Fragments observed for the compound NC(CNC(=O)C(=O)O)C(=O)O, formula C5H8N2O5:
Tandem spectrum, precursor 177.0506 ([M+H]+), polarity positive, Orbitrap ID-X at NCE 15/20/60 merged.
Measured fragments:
42.034 49 = C2H4N+; 59.060 73 = C2H7N2+; 70.028 22 = C3H4NO+; 76.998 23; 87.055 61 = C3H7N2O+; 88.039 89 = C3H6NO2+; 105.066 46 = C3H9N2O2+; 116.034 100 = C4H6NO3+; 177.051 27 = C5H9N2O5+
